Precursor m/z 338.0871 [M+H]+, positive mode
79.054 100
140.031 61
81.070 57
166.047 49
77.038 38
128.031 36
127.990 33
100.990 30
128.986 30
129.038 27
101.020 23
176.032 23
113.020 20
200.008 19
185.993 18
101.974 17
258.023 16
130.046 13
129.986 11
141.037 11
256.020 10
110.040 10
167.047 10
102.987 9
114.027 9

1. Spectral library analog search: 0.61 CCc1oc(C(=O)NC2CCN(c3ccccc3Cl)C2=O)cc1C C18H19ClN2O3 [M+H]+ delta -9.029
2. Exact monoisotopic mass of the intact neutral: 337.0793
3. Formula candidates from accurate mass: C10H20N5O2PS2 (+0.7 ppm), C13H17F2NO5S (+0.8 ppm), C16H14ClF2N3O (+1.4 ppm), C12H20Cl2F3NO2 (-7.4 ppm), C13H14F3NO6 (+7.4 ppm); 82 CHNOPSFCl formulas within 10 ppm
4. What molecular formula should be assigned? C16H14ClF2N3O
5. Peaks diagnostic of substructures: 77.038 = phenyl
6. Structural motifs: benzene ring, pyrrolidine, aryl fluoride, aryl chloride
7. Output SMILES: CC12CC(CN1c1cnn(-c3ccc(F)cc3F)c(=O)c1Cl)C2
8. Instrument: Bruker timsTOF Pro 2
9. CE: 60 eV
10. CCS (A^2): 171.2
